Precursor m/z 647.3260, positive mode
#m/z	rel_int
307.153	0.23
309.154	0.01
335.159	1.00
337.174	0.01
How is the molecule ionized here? [2M+Na]+
Mass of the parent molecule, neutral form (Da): 312.1699
Provide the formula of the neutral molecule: C16H20N6O
Formula, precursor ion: C32H40N12NaO2+
Give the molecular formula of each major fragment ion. 335.159 C16H20N6NaO+
Which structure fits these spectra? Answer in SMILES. CC(C)C(NC(=O)c1ccccc1)c1nnn(CCCC#N)n1
Instrument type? Bruker timsTOF Pro 2
Energy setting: 40 eV
CCS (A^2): 253.7
